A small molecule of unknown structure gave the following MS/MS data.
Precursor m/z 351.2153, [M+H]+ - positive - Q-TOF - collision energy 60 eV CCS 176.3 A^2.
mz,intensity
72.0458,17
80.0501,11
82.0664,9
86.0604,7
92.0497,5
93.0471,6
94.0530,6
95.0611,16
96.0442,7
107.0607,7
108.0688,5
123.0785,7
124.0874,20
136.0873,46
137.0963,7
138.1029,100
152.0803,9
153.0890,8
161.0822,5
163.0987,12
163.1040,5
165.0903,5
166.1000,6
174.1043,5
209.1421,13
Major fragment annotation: 209.1421 C10H17N4O+; 163.0987 C8H11N4+; 138.1029 C7H12N3+; 136.0873 C7H10N3+; 124.0874 C6H10N3+; 95.0611 C5H7N2+; 80.0501 C5H6N+; 72.0458 C3H6NO+
Which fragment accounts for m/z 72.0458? C3H6NO+
From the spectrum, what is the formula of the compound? C16H26N6O3
Rings/DBs: 7
Which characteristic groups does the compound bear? amide; aniline nitrogen; urea; morpholine; pyrimidine
Proposed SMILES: CCCC(NC(N)=O)C(=O)N1CCOC(c2ccnc(N(C)C)n2)C1
Q: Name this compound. [(2R)-1-{2-[2-(dimethylamino)pyrimidin-4-yl]morpholin-4-yl}-1-oxopentan-2-yl]urea
